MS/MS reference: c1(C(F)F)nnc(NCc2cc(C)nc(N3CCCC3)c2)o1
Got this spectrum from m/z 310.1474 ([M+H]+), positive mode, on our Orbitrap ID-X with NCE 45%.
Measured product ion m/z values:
strong (>30%): 176.1302
medium (5-30%): 147.0911 [C9H11N2+] 175.1228 [C11H15N2+]
